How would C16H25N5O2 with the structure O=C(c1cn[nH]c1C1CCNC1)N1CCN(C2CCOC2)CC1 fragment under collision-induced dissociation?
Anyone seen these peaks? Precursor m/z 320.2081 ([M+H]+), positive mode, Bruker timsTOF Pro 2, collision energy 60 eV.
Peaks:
Strong [>30%]:
92.0497 119.0608 135.0559 146.0718 147.0559 164.0823
Medium [5-30%]:
80.0498 107.0605 109.0401 117.0451 118.0406 118.0525 129.1022 136.0523 157.1342
Weak [<5%]:
87.0923 91.0543 121.0403 136.0877
